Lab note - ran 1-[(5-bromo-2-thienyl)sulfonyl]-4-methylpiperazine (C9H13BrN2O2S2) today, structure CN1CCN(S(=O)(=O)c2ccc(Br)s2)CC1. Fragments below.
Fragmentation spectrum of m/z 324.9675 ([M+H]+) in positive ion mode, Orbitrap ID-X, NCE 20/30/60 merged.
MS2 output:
324.9672   81; 163.0535   9; 100.0993   45; 99.0915   26; 97.0759   3
70.0649   3; 58.0649   100; 56.0493   7
